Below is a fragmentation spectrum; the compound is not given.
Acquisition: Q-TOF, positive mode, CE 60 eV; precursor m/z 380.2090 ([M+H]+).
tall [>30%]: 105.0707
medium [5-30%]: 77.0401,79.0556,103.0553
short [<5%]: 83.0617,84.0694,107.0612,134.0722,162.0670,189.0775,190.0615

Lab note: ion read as [M+H]+, so M = 380.2090 - 1.0073 = 379.2017 Da.
Formula: C21H25N5O2, +2.4 ppm, RDBE 12 (one of 43 candidates at 10 ppm).
Taking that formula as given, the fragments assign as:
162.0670 C8H8N3O+, loss of C13H18N2O
105.0707 C8H9+, loss of C13H17N5O2
103.0553 C8H7+, loss of C13H19N5O2
84.0694 C4H8N2+, loss of C17H18N3O2
79.0556 C6H7+, loss of C15H19N5O2
77.0401 C6H5+, loss of C15H21N5O2; phenyl
Taken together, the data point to Cc1cc(C(=O)N2CCN(Cc3ccccc3C)CC2)c2c(=O)[nH]n(C)c2n1 (C21H25N5O2).
